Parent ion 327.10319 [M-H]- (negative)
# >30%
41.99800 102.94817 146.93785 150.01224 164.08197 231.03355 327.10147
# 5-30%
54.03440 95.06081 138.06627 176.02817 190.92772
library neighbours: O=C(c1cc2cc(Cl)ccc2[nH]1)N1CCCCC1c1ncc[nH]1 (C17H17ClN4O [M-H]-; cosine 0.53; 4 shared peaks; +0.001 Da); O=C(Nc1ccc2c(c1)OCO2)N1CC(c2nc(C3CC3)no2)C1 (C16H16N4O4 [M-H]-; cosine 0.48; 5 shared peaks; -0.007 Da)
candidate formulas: C15H16N6OS (-0.5 ppm), C11H18F6O4 (-1.4 ppm), C12H14F2N6O3 (+2.8 ppm), C14H20F4O2S (-4.7 ppm); 35 CHNOPSFCl formulas within 5 ppm
formula: C15H16N6OS
groups: amide; thiophene; pyrazole; pyrimidine
smiles: Cc1cc(C(=O)NC2CN(c3ncnc4ccsc34)C2)n(C)n1
instrument: Orbitrap ID-X
collision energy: NCE 30%
